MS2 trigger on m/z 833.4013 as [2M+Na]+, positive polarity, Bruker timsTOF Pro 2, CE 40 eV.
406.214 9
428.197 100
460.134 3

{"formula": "C21H28FN3O4"}
